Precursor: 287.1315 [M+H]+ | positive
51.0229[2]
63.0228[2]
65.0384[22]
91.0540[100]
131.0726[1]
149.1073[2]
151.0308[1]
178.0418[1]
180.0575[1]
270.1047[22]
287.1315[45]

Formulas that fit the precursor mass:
C14H22O4S (+1.2 ppm), C17H19ClN2 (+1.9 ppm), C14H20ClFN2O (-2.1 ppm), C9H17F3N4O3 (-3.7 ppm); 16 CHNOPSFCl formulas within 5 ppm
Formula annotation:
C17H19ClN2
Main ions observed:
270.1047 C17H17ClN+; 91.0540 C7H7+
What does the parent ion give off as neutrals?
H3N (ammonia) to 270.1047
Top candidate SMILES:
NC1CN(Cc2ccccc2)CC1c1ccc(Cl)cc1
Can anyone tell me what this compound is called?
(3R,4S)-1-Benzyl-4-(4-chlorophenyl)pyrrolidin-3-amine
Instrument:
Orbitrap ID-X, MSn scans merged into one pseudo-MS2
CE:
merged NCE 20/30/40/60
